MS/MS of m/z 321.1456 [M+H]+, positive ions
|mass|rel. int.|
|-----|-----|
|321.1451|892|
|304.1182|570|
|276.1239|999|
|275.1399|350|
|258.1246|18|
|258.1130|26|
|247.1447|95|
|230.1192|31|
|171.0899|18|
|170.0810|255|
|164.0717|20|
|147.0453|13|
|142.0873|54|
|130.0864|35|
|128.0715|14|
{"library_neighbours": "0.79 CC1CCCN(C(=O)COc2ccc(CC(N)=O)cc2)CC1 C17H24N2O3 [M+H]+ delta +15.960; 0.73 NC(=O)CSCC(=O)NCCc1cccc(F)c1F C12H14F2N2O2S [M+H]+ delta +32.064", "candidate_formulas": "C16H20N2O5 (+3.4 ppm), C9H23ClF2N6S (+6.8 ppm), C17H21FN2OS (+7.7 ppm), C21H20O3 (-9.1 ppm); 46 CHNOPSFCl formulas within 10 ppm", "formula": "C16H20N2O5", "neutral_losses": "H3N (ammonia) to 304.1182; CH3NO (formamide (or NH3 + CO)) to 276.1239; CH2O2 (formic acid (or H2O + CO)) to 275.1399", "smiles": "CC1(C(=O)O)CCN(C(=O)COc2ccc(CC(N)=O)cc2)C1", "instrument": "Bruker timsTOF Pro 2", "collision_energy": "20 eV", "ccs": "166.4"}
